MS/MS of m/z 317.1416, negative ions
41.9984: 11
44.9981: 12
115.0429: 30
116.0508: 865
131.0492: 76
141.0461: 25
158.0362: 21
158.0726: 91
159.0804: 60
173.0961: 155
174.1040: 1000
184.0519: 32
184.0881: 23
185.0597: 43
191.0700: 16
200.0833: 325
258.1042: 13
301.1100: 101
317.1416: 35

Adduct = [M-H]-
Candidate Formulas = C16H27FOS2 (+0.4 ppm), C19H18N4O (+2.6 ppm), C15H26O5S (-3.8 ppm); 21 CHNOPSFCl formulas within 5 ppm
Formula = C19H18N4O
Smiles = c1cc(NC(=O)c2cccc3[nH]ccc23)cc2[nH]c(C(C)C)nc12
Name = EiM08-38465
Instrument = Orbitrap ID-X
Collision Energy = NCE 60
